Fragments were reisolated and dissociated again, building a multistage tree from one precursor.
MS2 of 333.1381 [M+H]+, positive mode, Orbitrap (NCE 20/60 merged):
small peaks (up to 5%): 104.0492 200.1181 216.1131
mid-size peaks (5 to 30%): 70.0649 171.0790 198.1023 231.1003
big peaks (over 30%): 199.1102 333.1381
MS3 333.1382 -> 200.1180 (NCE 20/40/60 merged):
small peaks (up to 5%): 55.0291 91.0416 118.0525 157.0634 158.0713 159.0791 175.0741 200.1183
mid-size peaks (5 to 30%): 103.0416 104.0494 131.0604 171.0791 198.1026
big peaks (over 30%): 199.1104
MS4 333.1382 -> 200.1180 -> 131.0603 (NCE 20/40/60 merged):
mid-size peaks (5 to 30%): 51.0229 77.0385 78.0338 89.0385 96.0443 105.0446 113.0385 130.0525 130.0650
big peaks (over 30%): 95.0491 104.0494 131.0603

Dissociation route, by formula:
C16H21N4O2S+ -(C4H7NO2S)-> C12H14N3+
FORMULA	C16H20N4O2S
SMILES	S(=O)(=O)(c1cccc(-c2nnc3n2CCCC3)c1)N1CCCC1
